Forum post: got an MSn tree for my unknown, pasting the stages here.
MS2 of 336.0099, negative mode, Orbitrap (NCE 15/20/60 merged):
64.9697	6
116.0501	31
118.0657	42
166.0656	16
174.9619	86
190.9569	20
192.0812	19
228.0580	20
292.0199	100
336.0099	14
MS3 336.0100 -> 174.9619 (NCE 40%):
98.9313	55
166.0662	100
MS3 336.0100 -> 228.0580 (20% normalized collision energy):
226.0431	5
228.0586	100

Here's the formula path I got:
C15H11ClNO4S- -(C9H7NO2)-> C6H4ClO2S-
Question: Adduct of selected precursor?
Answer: [M-H]-
Question: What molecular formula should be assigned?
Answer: C15H12ClNO4S
Question: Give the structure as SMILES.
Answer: O=C(O)c1cccc2c1N(S(=O)(=O)c1ccccc1Cl)CC2
